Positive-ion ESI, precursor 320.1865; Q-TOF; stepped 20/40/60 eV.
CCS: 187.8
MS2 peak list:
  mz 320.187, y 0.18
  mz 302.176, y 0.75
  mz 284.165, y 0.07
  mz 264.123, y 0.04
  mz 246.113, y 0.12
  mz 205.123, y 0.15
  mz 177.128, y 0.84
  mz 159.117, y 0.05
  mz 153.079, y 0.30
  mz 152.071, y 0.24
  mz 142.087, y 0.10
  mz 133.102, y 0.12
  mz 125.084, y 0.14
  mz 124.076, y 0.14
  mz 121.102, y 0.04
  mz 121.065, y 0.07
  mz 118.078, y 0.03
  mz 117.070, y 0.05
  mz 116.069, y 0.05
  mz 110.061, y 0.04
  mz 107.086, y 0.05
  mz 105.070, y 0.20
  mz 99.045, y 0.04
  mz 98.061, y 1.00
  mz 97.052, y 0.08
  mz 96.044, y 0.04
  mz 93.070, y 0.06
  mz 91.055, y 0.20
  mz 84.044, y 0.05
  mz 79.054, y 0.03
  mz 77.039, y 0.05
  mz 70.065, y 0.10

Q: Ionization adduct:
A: [M+H]+
Q: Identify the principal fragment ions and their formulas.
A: 302.176 C18H24NO3+, 177.128 C12H17O+, 98.061 C5H8NO+
Q: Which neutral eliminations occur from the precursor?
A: H2O (water) to 302.176
Q: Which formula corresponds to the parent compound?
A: C18H25NO4
Q: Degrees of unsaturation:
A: 7
Q: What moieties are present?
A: carboxylic acid, amide, benzene ring
Q: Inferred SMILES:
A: CC(Oc1ccc(C(C)(C)C)cc1)C(=O)NC1CC(C(=O)O)C1
